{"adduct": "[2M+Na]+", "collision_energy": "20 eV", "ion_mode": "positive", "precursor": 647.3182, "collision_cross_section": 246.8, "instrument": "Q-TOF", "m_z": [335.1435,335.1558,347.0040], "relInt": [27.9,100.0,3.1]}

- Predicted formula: C16H22F2N2O2
- Ring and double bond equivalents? 6
